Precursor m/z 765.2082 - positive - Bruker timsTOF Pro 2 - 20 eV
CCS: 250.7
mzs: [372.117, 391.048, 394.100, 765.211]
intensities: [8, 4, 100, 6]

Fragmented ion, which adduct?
[2M+Na]+
Calculate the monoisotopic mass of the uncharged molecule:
371.1093
Formula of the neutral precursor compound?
C16H16F3N3O4
